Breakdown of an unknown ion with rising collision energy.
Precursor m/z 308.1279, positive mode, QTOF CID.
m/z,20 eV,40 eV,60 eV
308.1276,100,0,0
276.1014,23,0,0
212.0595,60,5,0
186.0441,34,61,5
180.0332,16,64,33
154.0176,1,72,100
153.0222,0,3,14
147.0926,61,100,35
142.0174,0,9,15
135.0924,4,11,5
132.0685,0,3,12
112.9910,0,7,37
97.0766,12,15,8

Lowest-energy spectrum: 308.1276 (C14H19ClN5O+) on top. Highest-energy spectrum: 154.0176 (C6H5ClN3+) on top.
Question: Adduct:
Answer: [M+H]+
Question: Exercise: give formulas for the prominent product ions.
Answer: 276.1014 C13H15ClN5+; 212.0595 C9H11ClN3O+; 186.0441 C7H9ClN3O+; 180.0332 C8H7ClN3+; 154.0176 C6H5ClN3+; 153.0222 C7H6ClN2+; 147.0926 C9H11N2+; 142.0174 C5H5ClN3+
Question: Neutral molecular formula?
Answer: C14H18ClN5O
Question: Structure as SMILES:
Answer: COC1CC(c2nc(C)c(C)[nH]2)N(c2ncc(Cl)cn2)C1
